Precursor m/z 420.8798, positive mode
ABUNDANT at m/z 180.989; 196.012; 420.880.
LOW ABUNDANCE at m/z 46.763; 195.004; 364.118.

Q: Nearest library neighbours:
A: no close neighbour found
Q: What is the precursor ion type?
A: [M+H]+
Q: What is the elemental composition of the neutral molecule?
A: C12H9BrN2O2S4
Q: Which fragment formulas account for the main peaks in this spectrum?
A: 196.012 C8H8N2S2+, 180.989 C7H5N2S2+
Q: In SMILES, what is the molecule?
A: CSc1nc2ccc(NS(=O)(=O)c3ccc(Br)s3)cc2s1
Q: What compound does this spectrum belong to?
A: Cyto6H6
Q: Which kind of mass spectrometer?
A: Orbitrap ID-X
Q: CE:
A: stepped or merged NCE 20/45/60
